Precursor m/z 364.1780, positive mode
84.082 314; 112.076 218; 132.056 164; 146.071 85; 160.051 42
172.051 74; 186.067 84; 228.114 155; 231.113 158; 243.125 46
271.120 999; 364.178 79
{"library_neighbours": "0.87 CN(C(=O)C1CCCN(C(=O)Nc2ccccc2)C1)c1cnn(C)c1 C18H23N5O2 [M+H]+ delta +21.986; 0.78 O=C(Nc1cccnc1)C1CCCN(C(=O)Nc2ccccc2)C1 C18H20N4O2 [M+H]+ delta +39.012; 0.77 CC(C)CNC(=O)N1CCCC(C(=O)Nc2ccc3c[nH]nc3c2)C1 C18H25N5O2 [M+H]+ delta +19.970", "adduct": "[M+H]+", "formula": "C20H21N5O2", "fragments": "271.120 C14H15N4O2+; 231.113 C13H15N2O2+; 228.114 C13H14N3O+; 186.067 C10H8N3O+; 146.071 C8H8N3+; 132.056 C7H6N3+; 112.076 C6H10NO+; 84.082 C5H10N+", "diagnostic_ions": "84.082 = tetrahydropyridinium (piperidine type)", "groups": "amide; urea; benzene ring; piperidine; pyrazole", "smiles": "O=C(Nc1ccc2[nH]ncc2c1)C1CCCN(C(=O)Nc2ccccc2)C1", "instrument": "Bruker timsTOF Pro 2", "collision_energy": "stepped 20/40/60 eV", "ccs": "193.7"}
